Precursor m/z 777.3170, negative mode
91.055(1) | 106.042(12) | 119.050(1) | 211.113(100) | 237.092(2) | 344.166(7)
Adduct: [2M-H]-
Formula: C24H23NO4
Rdbe: 14
Groups: carboxylic acid; amide; benzene ring
Smiles: O=C(Cc1cccc(OCc2cccc(C)c2)c1)Nc1cccc(CC(=O)O)c1
Instrument: Bruker timsTOF Pro 2
Collision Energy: 60 eV
Ccs: 275.6
